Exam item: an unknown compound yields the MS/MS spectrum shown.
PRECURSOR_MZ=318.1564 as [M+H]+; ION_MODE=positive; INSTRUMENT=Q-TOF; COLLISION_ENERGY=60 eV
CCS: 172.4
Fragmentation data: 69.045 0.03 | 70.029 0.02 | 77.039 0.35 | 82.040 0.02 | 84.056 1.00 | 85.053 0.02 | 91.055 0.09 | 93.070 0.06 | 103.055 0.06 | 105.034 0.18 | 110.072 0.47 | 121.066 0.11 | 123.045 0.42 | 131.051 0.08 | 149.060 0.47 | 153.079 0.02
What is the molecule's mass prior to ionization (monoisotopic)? 317.1488
Looking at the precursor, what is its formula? C15H20N5O3+
Determine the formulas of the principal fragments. 149.060 C9H9O2+; 123.045 C7H7O2+; 110.072 C5H8N3+; 84.056 C3H6N3+; 77.039 C6H5+
What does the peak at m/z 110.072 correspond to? C5H8N3+
Which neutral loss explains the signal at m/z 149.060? C6H11N5O
Indicative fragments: 91.055 = benzyl/tropylium; 77.039 = phenyl
Chemical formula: C15H19N5O3
Compute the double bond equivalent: 9
Identify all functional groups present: urea; benzene ring
Structural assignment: CC(NC(=O)NCc1ccc2c(c1)OCCO2)c1nncn1C
What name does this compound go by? 1-[(2,3-dihydro-1,4-benzodioxin-6-yl)methyl]-3-[1-(4-methyl-4H-1,2,4-triazol-3-yl)ethyl]urea
